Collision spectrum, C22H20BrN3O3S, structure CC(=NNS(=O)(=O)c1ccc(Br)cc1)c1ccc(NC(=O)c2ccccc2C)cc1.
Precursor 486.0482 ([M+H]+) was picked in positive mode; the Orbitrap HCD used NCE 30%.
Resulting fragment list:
266.1290 (999) C16H16N3O+, 119.0491 (259) C8H7O+, 267.1367 (145), 486.0479 (136) C22H21BrN3O3S+, 251.1179 (70) C16H15N2O+, 236.1070 (62) C16H14NO+, 132.0681 (34) C8H8N2+, 252.1136 (26) C15H14N3O+, 133.0760 (21) C8H9N2+.
